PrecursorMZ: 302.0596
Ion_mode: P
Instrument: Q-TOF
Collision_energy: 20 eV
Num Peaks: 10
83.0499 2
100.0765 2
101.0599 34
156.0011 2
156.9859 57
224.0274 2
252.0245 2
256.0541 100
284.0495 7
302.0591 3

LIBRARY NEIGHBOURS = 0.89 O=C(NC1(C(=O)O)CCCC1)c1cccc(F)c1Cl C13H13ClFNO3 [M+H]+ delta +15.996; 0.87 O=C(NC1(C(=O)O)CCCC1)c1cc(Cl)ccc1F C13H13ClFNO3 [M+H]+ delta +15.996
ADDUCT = [M+H]+
FORMULA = C13H13ClFNO4
FRAGMENTS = 256.0541 C12H12ClFNO2+, 156.9859 C7H3ClFO+, 101.0599 C5H9O2+
GROUPS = carboxylic acid; amide; methoxy; benzene ring; aryl fluoride; aryl chloride
SMILES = COC1CC(NC(=O)c2cc(Cl)ccc2F)(C(=O)O)C1
